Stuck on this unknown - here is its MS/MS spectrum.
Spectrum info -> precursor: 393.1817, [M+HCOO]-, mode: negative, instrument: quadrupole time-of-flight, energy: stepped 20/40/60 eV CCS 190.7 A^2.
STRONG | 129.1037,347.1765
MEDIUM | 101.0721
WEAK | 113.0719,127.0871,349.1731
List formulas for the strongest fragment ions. 347.1765 C14H27N4O4S-, 129.1037 C6H13N2O-, 127.0871 C6H11N2O-, 101.0721 C4H9N2O-
Molecular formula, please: C14H28N4O4S
What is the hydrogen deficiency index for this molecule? 3
Present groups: amide; sulfonamide; urea; piperidine
What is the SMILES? CCNC(=O)CN(CC)C(=O)NCC1CCN(S(C)(=O)=O)CC1
